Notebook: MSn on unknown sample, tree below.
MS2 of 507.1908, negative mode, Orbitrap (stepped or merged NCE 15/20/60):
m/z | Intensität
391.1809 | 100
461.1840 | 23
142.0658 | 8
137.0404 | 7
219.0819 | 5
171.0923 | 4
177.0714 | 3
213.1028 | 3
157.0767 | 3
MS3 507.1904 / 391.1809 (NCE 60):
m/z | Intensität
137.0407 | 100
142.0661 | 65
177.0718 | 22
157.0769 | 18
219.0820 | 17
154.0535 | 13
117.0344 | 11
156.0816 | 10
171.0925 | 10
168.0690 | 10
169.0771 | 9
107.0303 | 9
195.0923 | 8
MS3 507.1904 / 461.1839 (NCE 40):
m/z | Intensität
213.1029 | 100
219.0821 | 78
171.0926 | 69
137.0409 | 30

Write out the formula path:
C26H27F4N2O4-, minus C4H4O4 gives C22H23F4N2-
C26H27F4N2O4-, minus CH2O2 gives C25H25F4N2O2-
1. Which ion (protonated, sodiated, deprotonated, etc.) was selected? [M+HCOO]-
2. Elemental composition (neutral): C25H26F4N2O2
3. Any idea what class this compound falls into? Quinolines and derivatives / Aminoquinolines and derivatives
4. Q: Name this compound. Mapracorat
5. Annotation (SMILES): Cc1ccc2c(NCC(O)(CC(C)(C)c3cc(F)cc4c3OCC4)C(F)(F)F)cccc2n1
